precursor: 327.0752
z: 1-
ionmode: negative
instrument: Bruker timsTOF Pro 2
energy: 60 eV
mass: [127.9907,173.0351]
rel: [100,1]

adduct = [M-H]-
formula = C14H17ClN2O5
smiles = CC(C)Oc1ncc(C(=O)N2CCOCC2C(=O)O)cc1Cl
